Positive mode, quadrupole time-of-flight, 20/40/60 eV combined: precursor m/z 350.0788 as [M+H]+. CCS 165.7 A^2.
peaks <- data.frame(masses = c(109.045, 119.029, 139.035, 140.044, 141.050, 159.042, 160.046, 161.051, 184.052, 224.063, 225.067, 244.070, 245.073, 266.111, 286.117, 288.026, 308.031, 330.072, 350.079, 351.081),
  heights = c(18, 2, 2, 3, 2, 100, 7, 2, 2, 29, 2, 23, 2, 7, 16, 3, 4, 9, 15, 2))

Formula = C13H14F3N3O3S
Groups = phenol; benzene ring; trifluoromethyl
Smiles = CCCn1c(O)nnc1S(=O)(=O)Cc1cccc(C(F)(F)F)c1
